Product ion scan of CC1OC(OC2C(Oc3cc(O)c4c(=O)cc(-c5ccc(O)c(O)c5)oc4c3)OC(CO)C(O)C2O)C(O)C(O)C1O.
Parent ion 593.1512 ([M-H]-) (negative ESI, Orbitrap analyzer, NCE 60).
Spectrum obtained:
x=284.0327 y=70 (C15H8O6-) | x=285.0405 y=100 (C15H9O6-)
